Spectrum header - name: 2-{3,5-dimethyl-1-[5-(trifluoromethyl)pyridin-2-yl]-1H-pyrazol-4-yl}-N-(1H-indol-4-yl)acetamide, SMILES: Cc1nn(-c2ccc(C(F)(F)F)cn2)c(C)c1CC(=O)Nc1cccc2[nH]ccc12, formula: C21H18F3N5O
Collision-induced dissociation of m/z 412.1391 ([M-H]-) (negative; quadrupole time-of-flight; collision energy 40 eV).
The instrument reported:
131.062:100 280.071:53[C13H9F3N3O-] 239.043:30 211.049:16[C10H6F3N2-] 213.059:16
Ion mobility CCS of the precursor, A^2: 196.8
